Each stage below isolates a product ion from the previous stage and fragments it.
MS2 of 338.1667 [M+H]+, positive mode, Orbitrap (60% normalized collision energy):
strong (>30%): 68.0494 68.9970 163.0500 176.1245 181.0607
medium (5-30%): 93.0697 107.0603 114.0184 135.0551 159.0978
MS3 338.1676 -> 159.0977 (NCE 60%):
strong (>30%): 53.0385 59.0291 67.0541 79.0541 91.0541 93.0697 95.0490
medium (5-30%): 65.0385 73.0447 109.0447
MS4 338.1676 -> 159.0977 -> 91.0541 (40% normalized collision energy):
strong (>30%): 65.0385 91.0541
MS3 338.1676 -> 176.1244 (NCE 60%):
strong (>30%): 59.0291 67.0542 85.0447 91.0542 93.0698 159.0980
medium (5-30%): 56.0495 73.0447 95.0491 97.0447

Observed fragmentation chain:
C17H22F2N3O2+ -(C8H9N3O2)-> C9H13F2+ -(C2H6F2)-> C7H7+
C17H22F2N3O2+ -(C8H6N2O2)-> C9H16F2N+
1. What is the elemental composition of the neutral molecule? C17H21F2N3O2
2. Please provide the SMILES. O=C(c1cnc(C2CC2)[nH]c1=O)N1C2CCC1CC(CC(F)F)C2
